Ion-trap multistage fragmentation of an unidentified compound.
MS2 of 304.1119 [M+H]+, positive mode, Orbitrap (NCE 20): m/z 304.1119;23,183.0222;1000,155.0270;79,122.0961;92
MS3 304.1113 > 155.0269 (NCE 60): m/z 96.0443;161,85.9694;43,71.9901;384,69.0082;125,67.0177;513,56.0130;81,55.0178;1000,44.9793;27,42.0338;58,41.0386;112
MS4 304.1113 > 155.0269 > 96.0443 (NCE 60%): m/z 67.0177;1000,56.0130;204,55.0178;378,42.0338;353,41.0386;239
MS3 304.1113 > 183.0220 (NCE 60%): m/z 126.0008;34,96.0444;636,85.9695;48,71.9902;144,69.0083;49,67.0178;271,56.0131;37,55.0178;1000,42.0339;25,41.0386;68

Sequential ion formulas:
C15H18N3O2S+ -(C9H11NO)-> C6H7N2OS+ -(CHNS)-> C5H6NO+
C15H18N3O2S+ -(C8H11N)-> C7H7N2O2S+
FORMULA: C15H17N3O2S
SMILES: C(=O)(CSc1nc(=O)cc(C)[nH]1)Nc1cc(C)ccc1C
